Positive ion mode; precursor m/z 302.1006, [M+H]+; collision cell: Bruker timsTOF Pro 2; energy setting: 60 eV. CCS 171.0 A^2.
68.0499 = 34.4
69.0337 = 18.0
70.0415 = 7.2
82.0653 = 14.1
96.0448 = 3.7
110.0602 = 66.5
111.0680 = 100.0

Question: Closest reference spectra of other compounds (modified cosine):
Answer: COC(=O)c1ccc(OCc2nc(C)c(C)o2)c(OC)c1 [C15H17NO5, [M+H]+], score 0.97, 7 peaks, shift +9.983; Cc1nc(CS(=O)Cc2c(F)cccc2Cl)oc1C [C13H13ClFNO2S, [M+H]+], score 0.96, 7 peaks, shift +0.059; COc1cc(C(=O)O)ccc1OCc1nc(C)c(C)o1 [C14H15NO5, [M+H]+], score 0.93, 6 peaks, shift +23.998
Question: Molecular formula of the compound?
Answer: C14H14F3NO3
Question: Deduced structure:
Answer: Cc1nc(COc2ccc(OCC(F)(F)F)cc2)oc1C
